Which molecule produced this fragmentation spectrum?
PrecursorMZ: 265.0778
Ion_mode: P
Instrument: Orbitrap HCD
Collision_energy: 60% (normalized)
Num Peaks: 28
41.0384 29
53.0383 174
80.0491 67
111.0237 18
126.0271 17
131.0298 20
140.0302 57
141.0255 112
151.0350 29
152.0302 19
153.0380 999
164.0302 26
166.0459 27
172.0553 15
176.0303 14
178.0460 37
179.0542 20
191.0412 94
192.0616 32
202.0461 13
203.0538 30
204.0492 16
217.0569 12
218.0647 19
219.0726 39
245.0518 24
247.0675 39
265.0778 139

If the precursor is [M+H]+, then M = 265.0778 - 1.0073 = 264.0705 Da.
Even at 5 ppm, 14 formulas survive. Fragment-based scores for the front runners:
C8H11ClF2N6 +1.3 ppm, 74%
C13H10F2N2O2 -1.9 ppm, 99%
C8H16N4O2S2 -3.6 ppm, 34%
C6H7F3N8O +3.9 ppm, 90%
C8H13FN4O3S +4.9 ppm, 81%
The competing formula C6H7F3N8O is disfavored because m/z 219.0726, explained by C13H10F2N2O2 as C12H9F2N2+, is not a subformula ion of it.
C13H10F2N2O2 is favoured by the fragmentation data (-1.9 ppm; RDBE 9).
The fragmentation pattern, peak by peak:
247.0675 C13H9F2N2O+, loss of water (H2O)
219.0726 C12H9F2N2+, loss of formic acid (or H2O + CO) (CH2O2)
191.0412 C10H5F2N2+, loss of C3H6O2
Possible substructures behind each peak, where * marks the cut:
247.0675 *C(=O)c1nn(-c2ccc(F)c(F)c2)c2c1CCC2
219.0726 *c1nn(-c2ccc(F)c(F)c2)c2c1CCC2
Answer: C13H10F2N2O2, O=C(O)c1nn(-c2ccc(F)c(F)c2)c2c1CCC2
